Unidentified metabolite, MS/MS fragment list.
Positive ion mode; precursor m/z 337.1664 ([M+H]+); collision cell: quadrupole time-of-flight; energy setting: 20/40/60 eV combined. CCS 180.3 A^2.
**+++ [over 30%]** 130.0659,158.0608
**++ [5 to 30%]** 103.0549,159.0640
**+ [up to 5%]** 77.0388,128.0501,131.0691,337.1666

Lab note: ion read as [M+H]+, so M = 337.1664 - 1.0073 = 336.1591 Da.
Taking C19H20N4O2 from the 44 candidates at 10 ppm (+1.5 ppm error, RDBE 12).
So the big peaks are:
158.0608 C10H8NO+, loss of C9H13N3O
130.0659 C9H8N+, loss of C10H13N3O2
128.0501 C9H6N+, loss of C10H15N3O2
77.0388 C6H5+, loss of C13H16N4O2; phenyl
Taken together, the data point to Cn1ccc2c(C(=O)N3CCCC3c3noc(C4CC4)n3)cccc21 (C19H20N4O2).
